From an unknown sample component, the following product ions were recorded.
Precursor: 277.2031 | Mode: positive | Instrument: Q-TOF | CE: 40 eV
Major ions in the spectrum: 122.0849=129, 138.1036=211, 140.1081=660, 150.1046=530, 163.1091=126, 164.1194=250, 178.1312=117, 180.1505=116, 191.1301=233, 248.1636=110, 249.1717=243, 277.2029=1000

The [M+H]+ assignment implies a neutral mass of 277.2031 - 1.0073 = 276.1958 Da.
8 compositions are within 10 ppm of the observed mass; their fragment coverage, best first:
C15H24N4O +2.9 ppm, 91%
C13H29N2O2P -3.0 ppm, 86%
C12H25FN4O2 -1.2 ppm, 78%
With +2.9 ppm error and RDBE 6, C15H24N4O fits the fragments better than the alternatives.
What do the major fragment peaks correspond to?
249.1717 C13H21N4O+, loss of ethylene (C2H4)
191.1301 C10H15N4+, loss of C5H10O
164.1194 C9H14N3+, loss of C6H11NO
150.1046 C8H12N3+, loss of C7H13NO
140.1081 C8H14NO+, loss of C7H11N3
138.1036 C7H12N3+, loss of C8H13NO
122.0849 C7H10N2+, loss of C8H15N2O
Substructures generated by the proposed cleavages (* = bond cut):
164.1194 *CCN(*)c1ccnc(C(C)C)n1
150.1046 *CN(*)c1ccnc(C(C)C)n1
140.1081 *CCN(CC)C(=O)C(*)CC
138.1036 *N(*)c1ccnc(C(C)C)n1
Assigned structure CCC1C(=O)N(CC)CCN1c1ccnc(C(C)C)n1; molecular formula C15H24N4O.
